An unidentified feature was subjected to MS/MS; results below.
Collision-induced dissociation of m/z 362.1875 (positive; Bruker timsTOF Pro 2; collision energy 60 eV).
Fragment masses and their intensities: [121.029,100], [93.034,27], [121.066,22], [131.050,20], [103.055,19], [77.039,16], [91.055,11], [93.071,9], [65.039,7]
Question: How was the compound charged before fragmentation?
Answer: [M+H]+
Question: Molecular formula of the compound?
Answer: C22H23N3O2
Question: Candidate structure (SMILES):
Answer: CCOc1ccccc1C(=O)Nc1c(C)c(C2CC2)nn1-c1ccccc1
